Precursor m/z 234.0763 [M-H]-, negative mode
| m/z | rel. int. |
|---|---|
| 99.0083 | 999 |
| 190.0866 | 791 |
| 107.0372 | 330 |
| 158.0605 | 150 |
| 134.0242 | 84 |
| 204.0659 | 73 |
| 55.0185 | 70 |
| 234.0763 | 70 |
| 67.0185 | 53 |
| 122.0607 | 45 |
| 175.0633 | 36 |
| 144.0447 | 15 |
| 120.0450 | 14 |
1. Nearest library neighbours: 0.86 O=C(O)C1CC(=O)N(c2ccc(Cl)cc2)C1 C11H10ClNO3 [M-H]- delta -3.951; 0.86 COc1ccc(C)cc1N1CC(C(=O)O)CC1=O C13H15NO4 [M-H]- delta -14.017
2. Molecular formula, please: C12H13NO4
3. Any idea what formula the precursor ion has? C12H12NO4-
4. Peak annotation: 204.0659 C11H10NO3-; 190.0866 C11H12NO2-; 158.0605 C10H8NO-; 134.0242 C7H4NO2-; 107.0372 C6H5NO-; 99.0083 C4H3O3-; 67.0185 C4H3O-; 55.0185 C3H3O-
5. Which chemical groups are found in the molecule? carboxylic acid; lactam; methoxy; benzene ring
6. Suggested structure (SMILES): COc1ccccc1N1CC(C(=O)O)CC1=O
7. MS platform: Orbitrap ID-X
8. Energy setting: NCE 30
